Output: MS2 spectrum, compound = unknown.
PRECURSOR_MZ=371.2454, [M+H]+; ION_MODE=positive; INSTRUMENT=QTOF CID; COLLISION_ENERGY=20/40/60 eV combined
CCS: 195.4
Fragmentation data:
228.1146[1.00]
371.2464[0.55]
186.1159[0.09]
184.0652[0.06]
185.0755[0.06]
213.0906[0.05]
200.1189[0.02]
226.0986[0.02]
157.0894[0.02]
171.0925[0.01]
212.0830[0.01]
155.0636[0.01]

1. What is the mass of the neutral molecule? 370.2369
2. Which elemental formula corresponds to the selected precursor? C21H31N4O2+
3. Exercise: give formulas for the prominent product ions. 228.1146 C13H14N3O+; 186.1159 C12H14N2+; 184.0652 C11H8N2O+
4. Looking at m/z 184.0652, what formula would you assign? C11H8N2O+
5. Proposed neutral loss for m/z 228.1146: C8H17NO
6. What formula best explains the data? C21H30N4O2
7. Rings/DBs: 9
8. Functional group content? aniline nitrogen, urea, benzene ring, pyridine, morpholine
9. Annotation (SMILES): c1(CNC(=O)N2CCOCC2CC(C)C)cc(N(C)C)nc2ccccc12
